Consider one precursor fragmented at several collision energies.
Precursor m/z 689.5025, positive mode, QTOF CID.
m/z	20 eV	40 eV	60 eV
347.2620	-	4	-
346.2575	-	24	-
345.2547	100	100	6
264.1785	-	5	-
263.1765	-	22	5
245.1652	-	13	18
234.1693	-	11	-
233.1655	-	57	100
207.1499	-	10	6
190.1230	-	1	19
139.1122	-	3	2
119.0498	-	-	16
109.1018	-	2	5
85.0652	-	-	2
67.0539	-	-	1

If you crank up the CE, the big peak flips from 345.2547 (C21H33N2O2+) to 233.1655 (C14H21N2O+).
Which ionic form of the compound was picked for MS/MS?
[2M+H]+
Top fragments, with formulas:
345.2547 C21H33N2O2+, 263.1765 C15H23N2O2+, 245.1652 C15H21N2O+, 233.1655 C14H21N2O+, 207.1499 C12H19N2O+, 190.1230 C12H16NO+, 119.0498 C8H7O+
Formula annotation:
C21H32N2O2
Proposed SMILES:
c1(C(=O)NC(C)CC)cccc(CNC2CCOC3(CCCC3)C2)c1
